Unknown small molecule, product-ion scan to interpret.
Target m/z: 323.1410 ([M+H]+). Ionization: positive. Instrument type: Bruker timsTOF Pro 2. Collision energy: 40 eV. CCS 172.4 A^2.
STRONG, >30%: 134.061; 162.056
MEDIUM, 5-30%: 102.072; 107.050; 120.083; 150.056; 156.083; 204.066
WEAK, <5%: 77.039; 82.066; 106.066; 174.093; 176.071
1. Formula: C16H19FN2O4
2. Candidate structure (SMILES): O=C1COc2ccccc2N1CCC(=O)N1CC(F)CC1CO
3. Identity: 4-{3-[(2S,4S)-4-fluoro-2-(hydroxymethyl)pyrrolidin-1-yl]-3-oxopropyl}-3,4-dihydro-2H-1,4-benzoxazin-3-one
